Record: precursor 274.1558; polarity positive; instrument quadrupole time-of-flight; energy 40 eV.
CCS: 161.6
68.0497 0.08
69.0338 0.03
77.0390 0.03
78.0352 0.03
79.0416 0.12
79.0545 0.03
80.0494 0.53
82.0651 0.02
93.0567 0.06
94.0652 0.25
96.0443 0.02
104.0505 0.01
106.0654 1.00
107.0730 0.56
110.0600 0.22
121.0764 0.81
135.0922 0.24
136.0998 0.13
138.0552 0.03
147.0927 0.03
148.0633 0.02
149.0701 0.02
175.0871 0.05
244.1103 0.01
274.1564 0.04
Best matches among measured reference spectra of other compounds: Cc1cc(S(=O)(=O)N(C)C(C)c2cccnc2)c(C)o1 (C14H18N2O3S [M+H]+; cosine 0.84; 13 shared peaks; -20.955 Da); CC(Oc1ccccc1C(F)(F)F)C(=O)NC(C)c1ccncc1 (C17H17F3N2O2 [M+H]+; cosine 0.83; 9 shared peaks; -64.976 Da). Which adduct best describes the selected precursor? [M+H]+. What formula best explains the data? C15H19N3O2. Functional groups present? amide, pyridine. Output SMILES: Cc1noc(C)c1CC(=O)N(C)C(C)c1ccncc1. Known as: 2-(3,5-dimethyl-1,2-oxazol-4-yl)-N-methyl-N-[1-(pyridin-4-yl)ethyl]acetamide.
